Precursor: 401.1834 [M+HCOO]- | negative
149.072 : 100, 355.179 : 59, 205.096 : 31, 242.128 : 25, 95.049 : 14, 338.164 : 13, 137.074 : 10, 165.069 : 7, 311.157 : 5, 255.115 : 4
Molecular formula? C19H24N4O3. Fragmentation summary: 355.179 C19H23N4O3-, 205.096 C11H13N2O2-, 149.072 C8H9N2O-. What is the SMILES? O=C(NCC1CC(c2nc(C3CC3)no2)CC1O)c1cccn1C1CC1. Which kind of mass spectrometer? Bruker timsTOF Pro 2. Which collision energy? 40 eV. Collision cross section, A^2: 216.0.
